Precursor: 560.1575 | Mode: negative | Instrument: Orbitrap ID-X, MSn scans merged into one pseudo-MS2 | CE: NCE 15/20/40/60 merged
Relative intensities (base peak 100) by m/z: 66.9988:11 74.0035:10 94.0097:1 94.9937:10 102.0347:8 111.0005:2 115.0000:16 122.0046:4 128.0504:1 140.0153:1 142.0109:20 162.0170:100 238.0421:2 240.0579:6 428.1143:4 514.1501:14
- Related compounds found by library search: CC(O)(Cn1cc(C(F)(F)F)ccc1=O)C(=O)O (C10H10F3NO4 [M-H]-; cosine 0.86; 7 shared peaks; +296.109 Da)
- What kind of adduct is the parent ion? [M+HCOO]-
- Formulas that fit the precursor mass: C21H33Cl2F2N3O3S (+1.0 ppm), C27H25ClF3N3O2 (+1.1 ppm), C19H38Cl2F2NO4PS (-2.2 ppm), C20H19F6N9O (-4.6 ppm); 207 CHNOPSFCl formulas within 5 ppm
- Determine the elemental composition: C27H25ClF3N3O2
- Which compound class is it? Phenylpropanoids and polyketides > Stilbenes
- Which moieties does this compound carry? amide; nitrile; benzene ring; pyridine; trifluoromethyl; aryl chloride
- Structure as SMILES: CC(NC(=O)C(C)(C)Oc1ccc(C(F)(F)F)cn1)C(Cc1ccc(Cl)cc1)c1cccc(C#N)c1
